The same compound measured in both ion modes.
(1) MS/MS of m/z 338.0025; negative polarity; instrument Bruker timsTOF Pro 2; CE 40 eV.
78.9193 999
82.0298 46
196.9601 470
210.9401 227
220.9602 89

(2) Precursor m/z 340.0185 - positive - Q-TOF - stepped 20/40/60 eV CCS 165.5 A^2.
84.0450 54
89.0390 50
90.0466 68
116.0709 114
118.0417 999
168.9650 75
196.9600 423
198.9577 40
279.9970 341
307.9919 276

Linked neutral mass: 339.0098 from 338.0025 as [M-H]-; 339.0112 from 340.0185 as [M+H]+
Formula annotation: C14H14BrNO4. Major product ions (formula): from the [M+H]+ precursor, 307.9919 C13H11BrNO3+, 279.9970 C12H11BrNO2+, 196.9600 C8H6BrO+, 118.0417 C8H6O+, 116.0709 C5H10NO2+. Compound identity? methyl 1-(5-bromo-2,3-dihydro-1-benzofuran-3-amido)cyclopropane-1-carboxylate. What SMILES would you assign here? COC(=O)C1(NC(=O)C2COc3ccc(Br)cc32)CC1.
